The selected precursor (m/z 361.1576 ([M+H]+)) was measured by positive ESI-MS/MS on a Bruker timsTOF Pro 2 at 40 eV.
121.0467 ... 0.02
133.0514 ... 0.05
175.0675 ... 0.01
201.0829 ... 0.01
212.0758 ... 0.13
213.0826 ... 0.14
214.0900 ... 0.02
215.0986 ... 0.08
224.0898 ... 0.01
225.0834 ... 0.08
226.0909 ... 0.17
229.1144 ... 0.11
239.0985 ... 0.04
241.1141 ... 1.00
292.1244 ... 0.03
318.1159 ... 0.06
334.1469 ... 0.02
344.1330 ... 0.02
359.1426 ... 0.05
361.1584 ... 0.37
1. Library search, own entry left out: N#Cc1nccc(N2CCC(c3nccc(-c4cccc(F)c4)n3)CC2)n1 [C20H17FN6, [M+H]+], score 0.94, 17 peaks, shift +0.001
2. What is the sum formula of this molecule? C20H17FN6
3. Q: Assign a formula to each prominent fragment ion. 241.1141 C15H14FN2+, 229.1144 C14H14FN2+, 226.0909 C14H11FN2+, 213.0826 C13H10FN2+, 212.0758 C13H9FN2+
4. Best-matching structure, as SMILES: N#Cc1nccc(N2CCC(c3nccc(-c4ccc(F)cc4)n3)CC2)n1
5. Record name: 4-{4-[4-(4-fluorophenyl)pyrimidin-2-yl]piperidin-1-yl}pyrimidine-2-carbonitrile
